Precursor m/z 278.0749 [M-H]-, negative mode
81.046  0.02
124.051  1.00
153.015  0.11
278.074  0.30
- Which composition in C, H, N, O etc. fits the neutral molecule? C13H11F2N3O2
- Give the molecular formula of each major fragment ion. 153.015 C8H3F2O-, 124.051 C5H6N3O-
- Moieties: amide; benzene ring; pyrimidine; aryl fluoride
- Structural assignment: c1(NC(=O)Cc2ccc(F)c(F)c2)cc(C)[nH]c(=O)n1
- Common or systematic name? 2-(3,4-difluorophenyl)-N-(6-methyl-2-oxo-1,2-dihydropyrimidin-4-yl)acetamide
- MS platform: Bruker timsTOF Pro 2
- Energy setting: 20 eV
- Collision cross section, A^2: 163.6
